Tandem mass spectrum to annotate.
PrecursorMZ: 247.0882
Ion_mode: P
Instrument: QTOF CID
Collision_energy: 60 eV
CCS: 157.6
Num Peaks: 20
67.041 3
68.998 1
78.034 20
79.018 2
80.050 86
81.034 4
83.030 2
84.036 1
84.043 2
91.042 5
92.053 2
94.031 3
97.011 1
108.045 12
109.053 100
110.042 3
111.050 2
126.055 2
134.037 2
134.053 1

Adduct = [M+H]+
Formula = C13H11FN2O2
Smiles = Cn1ccc(C(=O)Nc2ccc(F)cc2)cc1=O
